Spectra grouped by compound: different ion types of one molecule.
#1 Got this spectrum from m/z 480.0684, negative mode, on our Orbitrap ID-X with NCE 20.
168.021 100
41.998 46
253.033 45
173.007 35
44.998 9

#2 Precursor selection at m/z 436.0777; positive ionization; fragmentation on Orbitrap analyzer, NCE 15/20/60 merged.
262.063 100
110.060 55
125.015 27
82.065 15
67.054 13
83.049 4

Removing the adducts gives 435.0702 from 480.0684 as [M+HCOO]-; 435.0704 from 436.0777 as [M+H]+.
Question: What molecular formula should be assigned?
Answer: C21H19ClFNO4S
Question: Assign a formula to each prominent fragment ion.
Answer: from the [M+HCOO]- precursor, 41.998 CNO-
Question: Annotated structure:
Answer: Cc1cc(S(=O)(=O)C(CNC(=O)Cc2ccc(Cl)cc2)c2ccco2)ccc1F
